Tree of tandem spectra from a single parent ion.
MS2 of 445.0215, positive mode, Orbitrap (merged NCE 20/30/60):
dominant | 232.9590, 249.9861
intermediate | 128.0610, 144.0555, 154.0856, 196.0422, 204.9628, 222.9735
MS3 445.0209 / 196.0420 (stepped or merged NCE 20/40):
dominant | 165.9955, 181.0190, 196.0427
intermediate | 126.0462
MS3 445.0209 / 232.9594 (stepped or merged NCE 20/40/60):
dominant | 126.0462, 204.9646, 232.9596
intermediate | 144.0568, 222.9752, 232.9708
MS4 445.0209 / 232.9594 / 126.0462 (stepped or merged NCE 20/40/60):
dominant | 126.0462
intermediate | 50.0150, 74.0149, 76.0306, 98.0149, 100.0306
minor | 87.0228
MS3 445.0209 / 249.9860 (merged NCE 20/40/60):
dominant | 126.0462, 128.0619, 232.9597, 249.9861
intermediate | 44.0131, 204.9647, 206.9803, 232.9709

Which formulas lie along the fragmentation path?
C20H18BrN2O3S+, minus C11H8BrNO gives C9H10NO2S+
C20H18BrN2O3S+, minus C9H12N2O2S gives C11H6BrO+, minus CBrO gives C10H6+
C20H18BrN2O3S+, minus C9H9NO2S gives C11H9BrNO+
adduct	[M+H]+
formula	C20H17BrN2O3S
smiles	COc1ccc(NC(=S)NC(=O)c2cccc3c(Br)cccc23)c(OC)c1
name	5-bromo-N-[(2,4-dimethoxyphenyl)carbamothioyl]naphthalene-1-carboxamide
